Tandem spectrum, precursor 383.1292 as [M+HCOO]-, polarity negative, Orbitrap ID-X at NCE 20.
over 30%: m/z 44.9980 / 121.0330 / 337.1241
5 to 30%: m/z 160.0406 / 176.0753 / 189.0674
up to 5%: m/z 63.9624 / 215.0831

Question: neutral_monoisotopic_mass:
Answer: 338.1300
Question: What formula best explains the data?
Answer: C16H22N2O4S
Question: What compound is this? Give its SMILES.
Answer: CC(C)CS(=O)(=O)C1CN(C(=O)CNC(=O)c2ccccc2)C1
